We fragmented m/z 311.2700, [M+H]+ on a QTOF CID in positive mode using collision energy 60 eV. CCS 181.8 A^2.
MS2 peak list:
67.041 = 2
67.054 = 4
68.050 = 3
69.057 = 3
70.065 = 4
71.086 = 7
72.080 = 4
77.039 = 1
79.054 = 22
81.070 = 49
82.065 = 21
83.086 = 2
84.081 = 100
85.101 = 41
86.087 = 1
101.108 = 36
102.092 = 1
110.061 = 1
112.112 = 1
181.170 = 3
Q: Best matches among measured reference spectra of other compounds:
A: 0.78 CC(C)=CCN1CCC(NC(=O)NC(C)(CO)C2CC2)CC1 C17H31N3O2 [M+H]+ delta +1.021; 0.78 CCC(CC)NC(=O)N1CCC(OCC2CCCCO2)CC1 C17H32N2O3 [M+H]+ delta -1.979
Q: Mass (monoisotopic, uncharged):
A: 310.2620
Q: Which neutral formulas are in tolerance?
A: C18H34N2O2 (+2.2 ppm), C11H31FN8O (+7.2 ppm), C13H32F2N6 (-9.4 ppm)
Q: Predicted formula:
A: C18H34N2O2
Q: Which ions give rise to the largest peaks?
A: 85.101 C6H13+; 84.081 C5H10N+; 81.070 C6H9+
Q: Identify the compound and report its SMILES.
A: CC(C)CCC(=O)NCC1CCN(C(=O)C(C)(C)C(C)C)C1
